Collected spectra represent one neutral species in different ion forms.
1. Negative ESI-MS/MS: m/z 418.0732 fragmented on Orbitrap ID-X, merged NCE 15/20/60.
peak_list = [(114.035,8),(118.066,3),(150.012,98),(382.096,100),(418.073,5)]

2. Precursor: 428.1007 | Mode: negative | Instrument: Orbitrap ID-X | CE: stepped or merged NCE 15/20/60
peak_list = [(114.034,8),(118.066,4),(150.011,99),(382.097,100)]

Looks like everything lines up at 383.1038 from 418.0732 as [M+Cl]-, 383.1025 from 428.1007 as [M+HCOO]- neutral.
1. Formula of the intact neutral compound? C20H18ClN3O3
2. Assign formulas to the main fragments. from the [M+Cl]- precursor, 382.096 C20H17ClN3O3-, 150.012 C8H5ClN-, 118.066 C8H8N-, 114.035 C8H4N-
3. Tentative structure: CC(NC(=O)c1cc2cc(Cl)ccc2[nH]1)c1cccc(N2CCOC2=O)c1
